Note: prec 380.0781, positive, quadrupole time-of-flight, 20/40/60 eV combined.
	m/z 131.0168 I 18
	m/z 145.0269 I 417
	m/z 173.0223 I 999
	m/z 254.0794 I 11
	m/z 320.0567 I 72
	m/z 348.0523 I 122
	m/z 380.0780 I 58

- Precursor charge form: [M+H]+
- Which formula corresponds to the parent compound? C15H16F3NO5S
- In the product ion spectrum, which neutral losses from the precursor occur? CH4O (methanol) to 348.0523
- Name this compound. methyl 1,1-dioxo-4-[4-(trifluoromethyl)benzamido]-1lambda6-thiane-4-carboxylate
- Deduced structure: COC(=O)C1(NC(=O)c2ccc(C(F)(F)F)cc2)CCS(=O)(=O)CC1
